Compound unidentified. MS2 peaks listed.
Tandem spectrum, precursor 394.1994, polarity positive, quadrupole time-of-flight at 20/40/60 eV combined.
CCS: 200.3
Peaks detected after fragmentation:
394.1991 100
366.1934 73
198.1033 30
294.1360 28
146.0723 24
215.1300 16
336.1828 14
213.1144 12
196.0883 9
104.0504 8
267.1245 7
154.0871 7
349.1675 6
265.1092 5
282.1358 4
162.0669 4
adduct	[M+H]+
neutral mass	393.1913
precursor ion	C20H24N7O2+
fragments	215.1300 C12H15N4+; 198.1033 C12H12N3+; 146.0723 C8H8N3+
formula	C20H23N7O2
rdbe	13
groups	amide; benzene ring; pyrrolidine
smiles	CC1(Cn2cc(C(=O)N3CCCC3c3nc(-c4ccccc4)n[nH]3)nn2)COC1
